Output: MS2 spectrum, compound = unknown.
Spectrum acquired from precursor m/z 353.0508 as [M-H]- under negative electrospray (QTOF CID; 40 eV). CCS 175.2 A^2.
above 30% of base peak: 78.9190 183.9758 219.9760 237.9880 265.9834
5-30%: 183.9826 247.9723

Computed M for [M-H]-: 353.0508 + 1.0073 = 354.0581
Elemental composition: C15H19BrN2O3, +0.5 ppm, RDBE 7.
Explaining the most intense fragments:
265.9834 C11H9BrNO2-, loss of morpholine (C4H9NO)
247.9723 C11H7BrNO-, loss of C4H11NO2
237.9880 C10H9BrNO-, loss of C5H9NO2
219.9760 C10H7BrN-, loss of C5H11NO3
183.9758 C7H7BrN-, loss of C8H11NO3
78.9190 Br-, loss of C15H18N2O3; bromide
Here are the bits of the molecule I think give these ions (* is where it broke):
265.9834 *C(=O)CCC(=O)Nc1ccc(Br)cc1C
237.9880 *CCC(=O)Nc1ccc(Br)cc1C
183.9758 *Nc1ccc(Br)cc1C
With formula C15H19BrN2O3, the structure that explains the spectrum is O1CCN(C(=O)CCC(=O)Nc2ccc(Br)cc2C)CC1.
